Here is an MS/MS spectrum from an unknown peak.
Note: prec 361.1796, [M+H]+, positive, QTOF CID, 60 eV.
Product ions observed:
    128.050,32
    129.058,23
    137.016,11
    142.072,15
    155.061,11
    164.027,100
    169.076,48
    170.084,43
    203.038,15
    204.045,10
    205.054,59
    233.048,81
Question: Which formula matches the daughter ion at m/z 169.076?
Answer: C11H9N2+
Question: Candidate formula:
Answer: C19H25ClN4O
Question: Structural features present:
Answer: amide; secondary amine; benzene ring; piperidine; pyrazole; aryl chloride
Question: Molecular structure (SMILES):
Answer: CNCC1CCCN(C(=O)c2ccc(-n3nc(C)c(Cl)c3C)cc2)C1
